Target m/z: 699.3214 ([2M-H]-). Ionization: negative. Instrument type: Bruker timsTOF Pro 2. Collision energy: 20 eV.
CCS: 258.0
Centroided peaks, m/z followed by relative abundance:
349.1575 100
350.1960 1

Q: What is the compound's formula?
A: C18H23FN2O4
Q: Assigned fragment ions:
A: 349.1575 C18H22FN2O4-
